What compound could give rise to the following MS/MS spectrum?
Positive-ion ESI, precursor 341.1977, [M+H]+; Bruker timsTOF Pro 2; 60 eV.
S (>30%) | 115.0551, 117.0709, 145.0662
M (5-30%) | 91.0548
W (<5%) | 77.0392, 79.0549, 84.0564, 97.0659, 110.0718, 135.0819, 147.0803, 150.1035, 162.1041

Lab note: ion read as [M+H]+, so M = 341.1977 - 1.0073 = 340.1904 Da.
39 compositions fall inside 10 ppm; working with C19H24N4O2 (+1.5 ppm; RDBE 10).
Interpretation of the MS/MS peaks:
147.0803 C10H11O+, loss of C9H14N4O
145.0662 C10H9O+, loss of C9H16N4O
117.0709 C9H9+, loss of C10H16N4O2
115.0551 C9H7+, loss of C10H18N4O2
91.0548 C7H7+, loss of C12H18N4O2; benzyl/tropylium
Fragmentation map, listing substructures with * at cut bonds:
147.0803 *C(=O)c1cccc2c1CCC2
145.0662 *C(=O)c1cccc2c1CCC2
117.0709 *c1cccc2c1CCC2
115.0551 *c1cccc2c1CCC2
Annotation: Cn1cnnc1C1CC(O)C(CNC(=O)c2cccc3c2CCC3)C1, C19H24N4O2
